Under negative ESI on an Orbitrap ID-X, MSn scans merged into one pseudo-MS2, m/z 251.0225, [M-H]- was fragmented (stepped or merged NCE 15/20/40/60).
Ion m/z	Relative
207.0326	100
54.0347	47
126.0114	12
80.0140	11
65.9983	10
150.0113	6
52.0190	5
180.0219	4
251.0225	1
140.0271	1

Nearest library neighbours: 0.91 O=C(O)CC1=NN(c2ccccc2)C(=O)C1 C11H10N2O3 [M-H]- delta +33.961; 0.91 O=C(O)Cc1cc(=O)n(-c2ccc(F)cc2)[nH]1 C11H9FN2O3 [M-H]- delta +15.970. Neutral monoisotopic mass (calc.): 252.0302. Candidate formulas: C11H9ClN2O3 (-1.6 ppm), C6H10Cl2N6O (+1.8 ppm), C9H13FO3S2 (+3.0 ppm), C6H6F2N4O5 (-3.4 ppm); 13 CHNOPSFCl formulas within 5 ppm. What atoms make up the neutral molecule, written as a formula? C11H9ClN2O3. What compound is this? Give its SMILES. O=C(O)CC1=NN(c2cccc(Cl)c2)C(=O)C1.
